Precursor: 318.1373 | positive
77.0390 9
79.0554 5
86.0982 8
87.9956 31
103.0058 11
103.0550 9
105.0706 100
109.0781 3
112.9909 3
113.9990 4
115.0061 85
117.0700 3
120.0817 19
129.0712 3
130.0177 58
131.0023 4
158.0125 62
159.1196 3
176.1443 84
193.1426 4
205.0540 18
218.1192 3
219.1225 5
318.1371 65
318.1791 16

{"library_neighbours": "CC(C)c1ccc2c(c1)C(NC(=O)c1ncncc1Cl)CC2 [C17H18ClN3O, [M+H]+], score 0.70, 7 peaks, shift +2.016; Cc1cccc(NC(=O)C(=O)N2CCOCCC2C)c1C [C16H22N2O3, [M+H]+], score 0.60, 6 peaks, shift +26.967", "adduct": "[M+H]+", "formula": "C17H20ClN3O", "precursor_ion": "C17H21ClN3O+", "fragments": "176.1443 C12H18N+, 158.0125 C5H5ClN3O+, 130.0177 C4H5ClN3+, 115.0061 C4H4ClN2+, 105.0706 C8H9+", "smiles": "Cc1ccccc1C(CC(C)C)NC(=O)c1ncncc1Cl", "instrument": "Bruker timsTOF Pro 2", "collision_energy": "stepped 20/40/60 eV", "ccs": "248.9"}
